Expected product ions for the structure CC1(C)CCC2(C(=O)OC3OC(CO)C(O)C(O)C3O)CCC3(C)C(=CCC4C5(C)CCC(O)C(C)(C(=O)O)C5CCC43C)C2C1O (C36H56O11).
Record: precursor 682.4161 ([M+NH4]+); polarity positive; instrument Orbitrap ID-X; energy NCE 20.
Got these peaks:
# tall, above 30% of base peak
421.311 [C29H41O2+] 439.321 [C29H43O3+] 467.316 [C30H43O4+] 485.326 [C30H45O5+] 503.337 [C30H47O6+]
# medium, 5-30%
180.086 203.179 [C15H23+] 221.154 [C14H21O2+] 247.169 [C16H23O2+] 249.148 [C15H21O3+] 449.304 [C30H41O3+] 457.332 [C29H45O4+]
